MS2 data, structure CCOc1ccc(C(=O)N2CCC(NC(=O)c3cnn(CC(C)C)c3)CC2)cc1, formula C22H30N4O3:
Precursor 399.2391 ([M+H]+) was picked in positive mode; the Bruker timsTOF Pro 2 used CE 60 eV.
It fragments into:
TALL (above 30% of base peak): [121.0296]
MEDIUM (5-30%): [93.0346	149.0606	95.0249]
CCS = 211.4
